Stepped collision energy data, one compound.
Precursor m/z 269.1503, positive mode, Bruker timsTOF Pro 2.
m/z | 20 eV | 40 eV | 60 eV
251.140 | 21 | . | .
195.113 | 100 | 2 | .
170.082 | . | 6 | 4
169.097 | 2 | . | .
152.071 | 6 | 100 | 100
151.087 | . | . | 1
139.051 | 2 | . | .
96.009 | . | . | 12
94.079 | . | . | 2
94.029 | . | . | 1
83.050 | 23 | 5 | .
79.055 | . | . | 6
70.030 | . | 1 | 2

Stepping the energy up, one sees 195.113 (C10H15N2O2+) lose its lead to 152.071 (C8H10NO2+).
adduct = [M+H]+
fragments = 251.140 C13H19N2O3+; 195.113 C10H15N2O2+; 152.071 C8H10NO2+; 96.009 C4H2NO2+; 83.050 C5H7O+
formula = C13H20N2O4
smiles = CC(NC(=O)c1cc(C(C)(C)C)on1)C(C)C(=O)O
